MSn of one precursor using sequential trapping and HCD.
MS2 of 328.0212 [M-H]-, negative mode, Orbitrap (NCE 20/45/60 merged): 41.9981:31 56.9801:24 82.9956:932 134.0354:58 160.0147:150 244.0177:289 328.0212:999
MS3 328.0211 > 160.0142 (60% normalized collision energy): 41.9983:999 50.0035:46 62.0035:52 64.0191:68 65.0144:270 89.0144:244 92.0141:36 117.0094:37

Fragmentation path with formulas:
C15H10N3O2S2- -(C8H8S2)-> C7H2N3O2-
Question: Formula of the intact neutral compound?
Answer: C15H11N3O2S2
Question: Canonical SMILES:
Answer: O=C(Nc1cccc(NC(=O)c2cccs2)n1)c1cccs1
